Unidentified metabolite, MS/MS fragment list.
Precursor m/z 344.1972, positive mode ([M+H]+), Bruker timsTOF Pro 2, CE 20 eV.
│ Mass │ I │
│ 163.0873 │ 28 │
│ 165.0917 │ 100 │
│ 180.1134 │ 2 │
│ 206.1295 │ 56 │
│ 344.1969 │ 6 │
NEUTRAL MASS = 343.1896
PRECURSOR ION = C19H26N3O3+
FRAGMENTS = 206.1295 C11H16N3O+, 165.0917 C10H13O2+, 163.0873 C9H11N2O+
FORMULA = C19H25N3O3
RDBE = 9
GROUPS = methoxy; urea; benzene ring; pyridine
SMILES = O(C)c1cc(OC)ccc1C(C)NC(=O)NCCc1ccc(C)nc1
NAME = 3-[1-(2,4-dimethoxyphenyl)ethyl]-1-[2-(6-methylpyridin-3-yl)ethyl]urea
